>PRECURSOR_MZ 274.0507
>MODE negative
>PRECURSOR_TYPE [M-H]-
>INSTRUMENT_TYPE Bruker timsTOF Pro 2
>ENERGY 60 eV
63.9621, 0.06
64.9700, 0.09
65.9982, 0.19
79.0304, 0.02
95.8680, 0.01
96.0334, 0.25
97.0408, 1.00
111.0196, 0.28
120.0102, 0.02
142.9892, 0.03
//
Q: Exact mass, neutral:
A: 275.0576
Q: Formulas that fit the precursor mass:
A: C9H13N3O5S (+1.4 ppm), C12H18ClNS2 (+3.8 ppm), C11H15Cl2N3O (-4.5 ppm), C11H11F2NO5 (-9.3 ppm); 42 CHNOPSFCl formulas within 10 ppm
Q: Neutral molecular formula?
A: C9H13N3O5S
Q: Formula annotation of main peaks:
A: 97.0408 C4H5N2O-; 96.0334 C4H4N2O-; 65.9982 C3NO-
Q: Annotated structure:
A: C=CCN(CC(=O)O)S(=O)(=O)c1c(N)noc1C
Q: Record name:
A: 2-[N-(prop-2-en-1-yl)-3-amino-5-methyl-1,2-oxazole-4-sulfonamido]acetic acid
